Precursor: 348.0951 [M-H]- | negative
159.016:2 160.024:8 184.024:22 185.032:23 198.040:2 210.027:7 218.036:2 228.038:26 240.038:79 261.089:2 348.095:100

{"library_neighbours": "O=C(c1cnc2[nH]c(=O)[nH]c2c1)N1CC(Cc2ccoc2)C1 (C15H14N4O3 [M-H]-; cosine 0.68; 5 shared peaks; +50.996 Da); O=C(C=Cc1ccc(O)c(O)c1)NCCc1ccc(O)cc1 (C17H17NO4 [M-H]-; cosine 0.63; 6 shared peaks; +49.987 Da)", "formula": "C17H14F3N3O2", "fragments": "210.027 C9H3F3N3-, 185.032 C8H4F3N2-, 184.024 C8H3F3N2-", "smiles": "O=C(NCCc1ccc(O)cc1)c1ccc2nc(C(F)(F)F)[nH]c2c1", "name": "N-[2-(4-hydroxyphenyl)ethyl]-2-(trifluoromethyl)-1H-benzimidazole-6-carboxamide", "instrument": "Orbitrap ID-X", "collision_energy": "stepped or merged NCE 20/45/60"}
